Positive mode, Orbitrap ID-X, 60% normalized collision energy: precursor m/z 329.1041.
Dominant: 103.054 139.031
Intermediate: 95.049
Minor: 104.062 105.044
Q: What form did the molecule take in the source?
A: [M+H]+
Q: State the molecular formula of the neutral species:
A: C18H17ClN2O2
Q: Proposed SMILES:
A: O=C1CC(NCCc2ccccc2Cl)C(=O)N1c1ccccc1
